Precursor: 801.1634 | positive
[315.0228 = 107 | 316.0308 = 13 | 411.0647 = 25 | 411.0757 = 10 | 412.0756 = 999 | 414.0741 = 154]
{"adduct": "[2M+Na]+", "neutral_mass": "389.0868", "formula": "C18H19N3O3S2", "instrument": "Bruker timsTOF Pro 2", "collision_energy": "20/40/60 eV combined", "ccs": "259.7"}
